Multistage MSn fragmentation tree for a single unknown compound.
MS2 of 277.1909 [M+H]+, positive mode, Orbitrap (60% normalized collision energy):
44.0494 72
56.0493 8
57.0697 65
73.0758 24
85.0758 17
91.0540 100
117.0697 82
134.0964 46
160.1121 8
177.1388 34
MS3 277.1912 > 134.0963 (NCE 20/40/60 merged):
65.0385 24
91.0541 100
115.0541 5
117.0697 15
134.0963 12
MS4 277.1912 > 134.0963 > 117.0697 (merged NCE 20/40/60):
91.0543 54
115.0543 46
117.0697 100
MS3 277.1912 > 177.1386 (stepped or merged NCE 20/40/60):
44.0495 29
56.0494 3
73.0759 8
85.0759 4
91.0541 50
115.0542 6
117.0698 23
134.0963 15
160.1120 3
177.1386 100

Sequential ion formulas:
C16H25N2O2+ -(C7H13NO2)-> C9H12N+ -(H3N)-> C9H9+
C16H25N2O2+ -(C5H8O2)-> C11H17N2+
1. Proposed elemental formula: C16H24N2O2
2. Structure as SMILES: CC(C)(C)OC(=O)N1CCNC(Cc2ccccc2)C1
3. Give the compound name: 1-BOC-3-BENZYLPIPERAZINE
